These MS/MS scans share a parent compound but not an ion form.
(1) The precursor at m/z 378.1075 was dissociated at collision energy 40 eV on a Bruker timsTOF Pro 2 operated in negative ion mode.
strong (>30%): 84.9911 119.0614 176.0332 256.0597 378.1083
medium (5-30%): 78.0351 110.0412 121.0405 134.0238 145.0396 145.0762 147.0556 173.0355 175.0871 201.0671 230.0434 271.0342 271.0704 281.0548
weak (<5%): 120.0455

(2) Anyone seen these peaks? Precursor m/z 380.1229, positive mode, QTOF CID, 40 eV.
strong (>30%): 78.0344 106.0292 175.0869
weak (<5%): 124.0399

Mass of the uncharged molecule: 379.1148 from 378.1075 as [M-H]-, 379.1156 from 380.1229 as [M+H]+.
formula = C18H16F3N3O3
fragments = from the [M+H]+ precursor, 175.0869 C10H11N2O+; 106.0292 C6H4NO+
smiles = O=C(Nc1ccc(OC(F)(F)F)cc1)C1CCCN1C(=O)c1ccccn1
